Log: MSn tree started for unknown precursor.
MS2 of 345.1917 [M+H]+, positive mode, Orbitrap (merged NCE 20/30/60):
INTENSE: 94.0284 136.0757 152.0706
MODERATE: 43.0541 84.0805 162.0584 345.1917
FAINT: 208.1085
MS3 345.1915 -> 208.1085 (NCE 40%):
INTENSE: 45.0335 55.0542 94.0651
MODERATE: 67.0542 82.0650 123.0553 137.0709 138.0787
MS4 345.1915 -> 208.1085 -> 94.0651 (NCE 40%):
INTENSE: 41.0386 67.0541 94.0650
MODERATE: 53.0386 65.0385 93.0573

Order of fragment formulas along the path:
C18H25N4O3+ -(C8H11NO)-> C10H14N3O2+ -(C4H6N2O2)-> C6H8N+
- What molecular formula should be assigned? C18H24N4O3
- What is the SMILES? CCCn1cccc1C(=O)N1CCC2CCC21c1nnc(COC)o1
